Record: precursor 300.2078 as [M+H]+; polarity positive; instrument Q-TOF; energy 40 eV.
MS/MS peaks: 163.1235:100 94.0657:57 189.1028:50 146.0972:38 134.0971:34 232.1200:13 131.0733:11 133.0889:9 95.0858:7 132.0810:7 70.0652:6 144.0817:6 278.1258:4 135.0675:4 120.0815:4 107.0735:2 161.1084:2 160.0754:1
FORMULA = C18H25N3O
SMILES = Cc1cccc(C2CCCN2C(=O)NC2CC3CCC2C3)n1
